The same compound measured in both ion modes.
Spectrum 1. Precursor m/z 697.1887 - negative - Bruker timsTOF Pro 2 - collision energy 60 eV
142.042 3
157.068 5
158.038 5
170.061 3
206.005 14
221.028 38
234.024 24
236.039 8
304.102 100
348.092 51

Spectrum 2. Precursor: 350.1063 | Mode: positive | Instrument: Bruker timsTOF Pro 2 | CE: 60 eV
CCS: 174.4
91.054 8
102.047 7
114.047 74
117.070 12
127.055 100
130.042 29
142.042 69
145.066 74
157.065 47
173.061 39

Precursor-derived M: 349.0980 from 697.1887 as [2M-H]-; 349.0990 from 350.1063 as [M+H]+.
{"formula": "C17H19NO5S", "fragments": "from the [2M-H]- precursor, 348.092 C17H18NO5S-, 304.102 C16H18NO3S-, 236.039 C11H10NO3S-, 234.024 C11H8NO3S-, 221.028 C11H9O3S-", "smiles": "COc1ccc(S(=O)(=O)N2CCC(C(=O)O)CC2)c2ccccc12"}
